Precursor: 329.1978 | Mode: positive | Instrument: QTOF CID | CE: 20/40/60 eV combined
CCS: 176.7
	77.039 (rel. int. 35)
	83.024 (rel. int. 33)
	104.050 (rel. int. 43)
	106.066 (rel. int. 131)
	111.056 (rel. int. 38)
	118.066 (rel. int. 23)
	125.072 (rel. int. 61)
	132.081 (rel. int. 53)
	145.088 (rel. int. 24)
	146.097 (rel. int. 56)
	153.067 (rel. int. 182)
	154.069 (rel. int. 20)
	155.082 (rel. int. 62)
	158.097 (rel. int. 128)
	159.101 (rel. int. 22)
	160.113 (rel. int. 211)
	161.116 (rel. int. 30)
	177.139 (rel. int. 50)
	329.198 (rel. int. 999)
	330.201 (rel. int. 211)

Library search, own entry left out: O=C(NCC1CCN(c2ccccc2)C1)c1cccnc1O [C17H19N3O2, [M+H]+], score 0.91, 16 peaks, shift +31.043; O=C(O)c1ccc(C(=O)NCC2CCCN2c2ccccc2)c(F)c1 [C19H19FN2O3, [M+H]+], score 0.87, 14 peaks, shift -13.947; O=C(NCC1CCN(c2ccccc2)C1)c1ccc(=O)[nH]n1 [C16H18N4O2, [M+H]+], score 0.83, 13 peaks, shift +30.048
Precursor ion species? [M+H]+
Neutral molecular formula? C18H24N4O2
State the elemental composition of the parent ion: C18H25N4O2+
Top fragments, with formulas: 160.113 C11H14N+; 158.097 C11H12N+; 155.082 C7H11N2O2+; 153.067 C7H9N2O2+; 146.097 C10H12N+; 132.081 C9H10N+; 125.072 C6H9N2O+; 106.066 C7H8N+
What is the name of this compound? 4-(3-methyl-1,2,4-oxadiazol-5-yl)-N-[(1-phenylpyrrolidin-3-yl)methyl]butanamide
Canonical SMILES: Cc1noc(CCCC(=O)NCC2CCN(c3ccccc3)C2)n1
